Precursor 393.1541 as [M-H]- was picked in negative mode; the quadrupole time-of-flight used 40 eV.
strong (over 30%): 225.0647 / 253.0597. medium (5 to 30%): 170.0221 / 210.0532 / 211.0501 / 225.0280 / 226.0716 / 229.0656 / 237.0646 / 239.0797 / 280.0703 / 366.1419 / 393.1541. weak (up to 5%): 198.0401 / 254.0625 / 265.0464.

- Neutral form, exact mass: 394.1617
- Formula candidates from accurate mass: C19H21F3N4O2 (-0.7 ppm), C22H28F2S2 (+3.4 ppm), C10H27FN6O7S (-8.2 ppm), C16H31ClF3O3P (-9.6 ppm), C18H23FN4O5 (-9.8 ppm); 121 CHNOPSFCl formulas within 10 ppm
- Deduce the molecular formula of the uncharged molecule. C19H21F3N4O2
- Candidate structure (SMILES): O=C(Nc1cnn(-c2cccc(C(F)(F)F)c2)c1CC)N1CC2(CCOC2)C1
